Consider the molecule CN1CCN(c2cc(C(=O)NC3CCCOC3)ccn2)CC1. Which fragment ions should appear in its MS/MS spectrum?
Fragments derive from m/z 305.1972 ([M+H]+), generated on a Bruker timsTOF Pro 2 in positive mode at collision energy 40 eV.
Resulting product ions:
strong (>30%): 248.1404 [C13H18N3O2+] 164.0824 [C8H10N3O+]
medium (5-30%): 274.1561 [C15H20N3O2+] 190.0984 [C10H12N3O+] 147.0560 [C8H7N2O+]
weak (<5%): 149.0719 [C8H9N2O+] 121.0767 [C7H9N2+] 119.0614 [C7H7N2+] 120.0689 [C7H8N2+] 220.1450 [C12H18N3O+] 218.1295 [C12H16N3O+] 246.1243 [C13H16N3O2+]
